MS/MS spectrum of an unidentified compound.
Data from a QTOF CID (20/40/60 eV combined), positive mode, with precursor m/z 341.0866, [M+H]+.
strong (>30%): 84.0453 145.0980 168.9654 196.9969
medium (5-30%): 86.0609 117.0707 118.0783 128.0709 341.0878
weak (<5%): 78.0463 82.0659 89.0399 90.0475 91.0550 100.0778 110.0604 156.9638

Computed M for [M+H]+: 341.0866 - 1.0073 = 340.0793
The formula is C15H21BrN2O2 (+2.0 ppm, RDBE 6).
Explained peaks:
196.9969 C9H10Br+, loss of C6H12N2O2
145.0980 C6H13N2O2+, loss of C9H9Br
128.0709 C6H10NO2+, loss of C9H12BrN
118.0783 C9H10+, loss of C6H12BrN2O2
117.0707 C9H9+, loss of C6H13BrN2O2
86.0609 C4H8NO+, loss of C11H14BrNO
84.0453 C4H6NO+, loss of C11H16BrNO
Give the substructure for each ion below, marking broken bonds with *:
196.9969 *C(C)(C)c1ccc(Br)cc1
145.0980 *NC(=O)CC1CNCCO1
128.0709 *C(=O)CC1CNCCO1
118.0783 *c1ccc(C(*)(C)C)cc1
Note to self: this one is c1cc(Br)ccc1C(C)(C)NC(=O)CC1CNCCO1, C15H21BrN2O2.
